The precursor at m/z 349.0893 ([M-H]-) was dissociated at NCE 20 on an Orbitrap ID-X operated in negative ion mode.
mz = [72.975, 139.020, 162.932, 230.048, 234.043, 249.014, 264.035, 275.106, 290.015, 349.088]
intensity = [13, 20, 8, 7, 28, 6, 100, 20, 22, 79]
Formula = C16H19ClN4OS
Smiles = CCCNC(=O)CSc1cc(NCc2ccc(Cl)cc2)ncn1
